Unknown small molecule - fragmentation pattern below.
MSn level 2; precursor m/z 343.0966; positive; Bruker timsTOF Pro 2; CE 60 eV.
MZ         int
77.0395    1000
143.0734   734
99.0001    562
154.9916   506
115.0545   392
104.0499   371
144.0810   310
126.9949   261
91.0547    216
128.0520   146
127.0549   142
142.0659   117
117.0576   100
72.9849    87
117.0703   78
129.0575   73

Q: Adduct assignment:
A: [M+H]+
Q: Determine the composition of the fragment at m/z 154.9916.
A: C7H4ClO2+
Q: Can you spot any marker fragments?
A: 77.0395 = phenyl
Q: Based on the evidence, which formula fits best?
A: C17H15ClN4O2
Q: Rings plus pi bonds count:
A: 12
Q: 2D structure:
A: C(C)(NC(=O)c1ccc(O)c(Cl)c1)c1cn(-c2ccccc2)nn1
